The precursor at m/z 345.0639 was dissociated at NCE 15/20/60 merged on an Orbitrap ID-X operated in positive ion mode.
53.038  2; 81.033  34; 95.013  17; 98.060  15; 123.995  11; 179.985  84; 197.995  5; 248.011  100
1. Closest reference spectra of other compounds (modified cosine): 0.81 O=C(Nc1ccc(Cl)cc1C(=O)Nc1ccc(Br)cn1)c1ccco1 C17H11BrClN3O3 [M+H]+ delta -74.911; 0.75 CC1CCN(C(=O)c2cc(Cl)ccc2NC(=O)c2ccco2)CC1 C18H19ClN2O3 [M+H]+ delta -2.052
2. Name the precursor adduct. [M+H]+
3. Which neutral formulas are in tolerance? C8H15ClFN6O4P (+0.4 ppm), C17H13ClN2O4 (+0.7 ppm), C10H13ClN8O2S (-1.3 ppm); 57 CHNOPSFCl formulas within 5 ppm
4. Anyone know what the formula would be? C17H13ClN2O4
5. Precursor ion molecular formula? C17H14ClN2O4+
6. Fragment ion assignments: 248.011 C12H7ClNO3+, 179.985 C8H3ClNO2+, 81.033 C5H5O+
7. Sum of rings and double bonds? 12
8. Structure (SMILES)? O=C(Nc1ccc(Cl)cc1C(=O)NCc1ccco1)c1ccco1
